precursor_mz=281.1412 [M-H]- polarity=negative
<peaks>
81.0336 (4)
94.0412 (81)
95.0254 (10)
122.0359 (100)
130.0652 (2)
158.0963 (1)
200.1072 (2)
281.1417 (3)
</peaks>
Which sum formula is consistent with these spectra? C16H18N4O. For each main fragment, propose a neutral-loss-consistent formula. 122.0359 C5H4N3O-; 94.0412 C4H4N3-. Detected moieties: amide; benzene ring; piperidine. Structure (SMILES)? O=C(CCc1nnc[nH]1)N1CC2CCC1c1ccccc12. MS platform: Bruker timsTOF Pro 2. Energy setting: 40 eV. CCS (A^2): 169.1.
